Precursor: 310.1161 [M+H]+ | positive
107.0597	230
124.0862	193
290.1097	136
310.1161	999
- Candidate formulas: C15H14F3N3O (-0.2 ppm), C12H21ClFN3OS (+3.3 ppm), C8H11F4N9 (+4.8 ppm); 20 CHNOPSFCl formulas within 5 ppm
- Assigned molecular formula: C15H14F3N3O
- Neutral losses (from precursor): FH (hydrogen fluoride) to 290.1097
- Name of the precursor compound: 1-{1H,4H,5H,6H,7H-IMIDAZO[4,5-C]PYRIDIN-5-YL}-2-[3-(TRIFLUOROMETHYL)PHENYL]ETHAN-1-ONE
- Molecular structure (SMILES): O=C(Cc1cccc(C(F)(F)F)c1)N1CCc2nc[nH]c2C1
- Instrument: Orbitrap ID-X
- Which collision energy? NCE 20%
